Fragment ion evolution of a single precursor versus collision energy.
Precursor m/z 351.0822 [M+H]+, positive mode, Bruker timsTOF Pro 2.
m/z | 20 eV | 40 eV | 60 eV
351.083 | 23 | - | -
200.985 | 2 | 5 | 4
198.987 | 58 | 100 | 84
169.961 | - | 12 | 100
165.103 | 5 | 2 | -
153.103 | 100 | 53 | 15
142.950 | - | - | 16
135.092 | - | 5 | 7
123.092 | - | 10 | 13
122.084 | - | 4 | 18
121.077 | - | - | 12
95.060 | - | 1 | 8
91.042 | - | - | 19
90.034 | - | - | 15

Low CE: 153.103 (C8H13N2O+) most intense. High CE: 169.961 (C6H5BrN+) most intense.
{"fragments": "198.987 C7H8BrN2+; 169.961 C6H5BrN+; 153.103 C8H13N2O+; 123.092 C7H11N2+; 122.084 C7H10N2+; 121.077 C7H9N2+; 91.042 C6H5N+; 90.034 C6H4N+", "formula": "C15H19BrN4O", "smiles": "Cc1cc(NCC2CCOC2c2ccnn2C)ncc1Br"}
